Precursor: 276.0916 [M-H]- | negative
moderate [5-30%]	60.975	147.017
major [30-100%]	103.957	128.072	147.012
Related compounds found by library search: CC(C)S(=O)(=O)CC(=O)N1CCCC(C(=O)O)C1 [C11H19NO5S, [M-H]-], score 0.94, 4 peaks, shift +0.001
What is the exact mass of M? 277.0984
Candidate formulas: C11H19NO5S (+1.7 ppm), C12H21ClNO2P (-3.5 ppm), C11H20ClN3OS (-9.7 ppm); 28 CHNOPSFCl formulas within 10 ppm
State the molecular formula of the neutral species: C11H19NO5S
Annotate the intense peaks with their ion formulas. 147.012 C5H7O3S-; 128.072 C6H10NO2-; 103.957 C2O3S-; 60.975 CHOS-
Structural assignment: CC(C)S(=O)(=O)CC(=O)N1CCCC1(C)C(=O)O
Which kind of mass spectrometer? Bruker timsTOF Pro 2
CE: 40 eV
CCS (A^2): 161.7
